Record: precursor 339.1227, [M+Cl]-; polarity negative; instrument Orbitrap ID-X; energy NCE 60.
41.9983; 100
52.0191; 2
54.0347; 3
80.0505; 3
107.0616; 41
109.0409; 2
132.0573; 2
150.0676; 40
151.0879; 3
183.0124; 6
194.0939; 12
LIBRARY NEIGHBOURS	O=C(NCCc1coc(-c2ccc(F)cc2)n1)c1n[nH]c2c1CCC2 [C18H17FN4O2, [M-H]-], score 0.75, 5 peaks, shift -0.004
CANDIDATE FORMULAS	C15H20N4O3 (-0.8 ppm), C11H24F3N2O2P (+1.8 ppm), C10H20F4N4O2 (+3.5 ppm), C14H24O7 (+3.6 ppm), C12H21FN4O4 (-4.6 ppm); 13 CHNOPSFCl formulas within 5 ppm
FORMULA	C15H20N4O3
FRAGMENTS	194.0939 C9H12N3O2-; 151.0879 C8H11N2O-; 150.0676 C7H8N3O-; 107.0616 C6H7N2-; 54.0347 C3H4N-; 41.9983 CNO-
DIAGNOSTIC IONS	41.9983 = cyanate
GROUPS	amide; pyrazole
SMILES	Cc1noc(C)c1CNC(=O)c1n[nH]c2c1CC(C)OC2C
